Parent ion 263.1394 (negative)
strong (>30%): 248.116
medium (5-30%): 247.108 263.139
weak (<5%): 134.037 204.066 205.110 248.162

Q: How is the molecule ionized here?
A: [M-H]-
Q: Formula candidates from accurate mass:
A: C9H21ClN6O (+0.5 ppm), C8H21N6O2P (+1.2 ppm), C14H20N2O3 (-2.7 ppm), C14H23ClF2 (+3.9 ppm); 6 CHNOPSFCl formulas within 5 ppm
Q: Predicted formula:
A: C14H20N2O3
Q: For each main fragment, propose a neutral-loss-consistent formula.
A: 248.116 C13H16N2O3-; 247.108 C13H15N2O3-
Q: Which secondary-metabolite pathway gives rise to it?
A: Alkaloids > Ornithine alkaloids > Polyamines
Q: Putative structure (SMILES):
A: COc1cc(C=CC(=O)NCCCCN)ccc1O
Q: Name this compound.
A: Feruloylputrescine
Q: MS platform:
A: Orbitrap ID-X
Q: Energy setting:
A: NCE 30
